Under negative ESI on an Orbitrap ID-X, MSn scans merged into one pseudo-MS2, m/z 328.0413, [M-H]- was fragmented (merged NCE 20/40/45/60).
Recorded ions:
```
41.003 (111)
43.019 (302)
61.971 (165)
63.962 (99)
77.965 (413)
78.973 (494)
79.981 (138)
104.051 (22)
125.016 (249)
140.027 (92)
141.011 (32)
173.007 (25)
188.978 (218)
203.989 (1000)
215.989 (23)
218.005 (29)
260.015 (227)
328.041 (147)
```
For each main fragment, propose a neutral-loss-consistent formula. 260.015 C10H11ClNO3S-; 203.989 C7H7ClNO2S-; 188.978 C7H6ClO2S-; 125.016 C7H6Cl-; 78.973 HNO2S-; 77.965 NO2S-; 61.971 NOS-; 43.019 C2H3O-
Formula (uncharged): C14H16ClNO4S
RDBE: 7
Which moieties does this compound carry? alcohol; sulfonamide; benzene ring; furan; aryl chloride
Molecular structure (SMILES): Cc1c(Cl)cccc1S(=O)(=O)NCCC(O)c1ccco1
